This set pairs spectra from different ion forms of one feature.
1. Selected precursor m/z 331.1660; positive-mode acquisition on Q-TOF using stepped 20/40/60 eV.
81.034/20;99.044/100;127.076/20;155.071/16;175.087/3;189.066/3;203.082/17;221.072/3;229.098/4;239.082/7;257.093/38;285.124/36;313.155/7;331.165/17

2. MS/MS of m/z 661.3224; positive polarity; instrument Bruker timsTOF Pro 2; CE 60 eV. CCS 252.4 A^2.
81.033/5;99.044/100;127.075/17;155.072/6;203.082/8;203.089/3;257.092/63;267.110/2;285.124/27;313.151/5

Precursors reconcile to 330.1587 from 331.1660 as [M+H]+; 330.1576 from 661.3224 as [2M+H]+.
Formula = C18H22N2O4
Fragments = from the [M+H]+ precursor, 285.124 C16H17N2O3+, 257.093 C14H13N2O3+, 127.076 C7H11O2+, 99.044 C5H7O2+, 81.034 C5H5O+
Smiles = CCOC(=O)C1(C(=O)Nc2cccc(N3CCCC3=O)c2)CCC1
